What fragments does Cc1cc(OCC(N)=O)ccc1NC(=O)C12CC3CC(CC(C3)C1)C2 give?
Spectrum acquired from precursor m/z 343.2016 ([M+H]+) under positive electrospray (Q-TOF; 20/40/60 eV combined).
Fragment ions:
77.039 27
79.054 62
93.070 97
107.086 70
135.117 999
270.186 32
286.180 50
343.202 769
Collision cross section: 189.6
